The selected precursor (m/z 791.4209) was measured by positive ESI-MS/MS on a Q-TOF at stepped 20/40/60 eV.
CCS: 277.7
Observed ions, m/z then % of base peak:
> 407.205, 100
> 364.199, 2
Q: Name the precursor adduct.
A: [2M+Na]+
Q: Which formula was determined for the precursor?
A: C42H56N8NaO6+
Q: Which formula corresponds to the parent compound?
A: C21H28N4O3
Q: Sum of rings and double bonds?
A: 10
Q: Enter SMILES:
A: NC(=O)NC(Cc1c[nH]c2ccccc12)C(=O)N1CCOC2(CCCCC2)C1
